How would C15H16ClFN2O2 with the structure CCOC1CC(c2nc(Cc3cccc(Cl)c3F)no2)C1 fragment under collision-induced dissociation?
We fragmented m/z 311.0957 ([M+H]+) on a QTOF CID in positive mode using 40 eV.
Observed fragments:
81.034:23 107.030:45 143.006:999 150.059:105 169.009:28 176.038:77 201.083:27
Collision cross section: 163.6
